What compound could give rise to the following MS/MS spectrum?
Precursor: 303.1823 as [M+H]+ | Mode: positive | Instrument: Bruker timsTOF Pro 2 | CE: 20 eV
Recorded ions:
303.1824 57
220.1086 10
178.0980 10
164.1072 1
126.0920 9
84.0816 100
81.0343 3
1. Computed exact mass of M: 302.1743
2. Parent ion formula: C16H23N4O2+
3. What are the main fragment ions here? 220.1086 C11H14N3O2+, 178.0980 C9H12N3O+, 84.0816 C5H10N+
4. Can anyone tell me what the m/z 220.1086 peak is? C11H14N3O2+
5. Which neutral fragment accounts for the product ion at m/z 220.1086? C5H9N
6. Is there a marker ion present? 84.0816 = tetrahydropyridinium (piperidine type)
7. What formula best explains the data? C16H22N4O2
8. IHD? 8
9. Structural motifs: amide, secondary amine, piperidine, furan, pyrazole
10. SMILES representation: CCN(Cc1ccoc1)C(=O)c1ccn(C2CCCNC2)n1
11. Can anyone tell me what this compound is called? N-ethyl-N-[(furan-3-yl)methyl]-1-(piperidin-3-yl)-1H-pyrazole-3-carboxamide
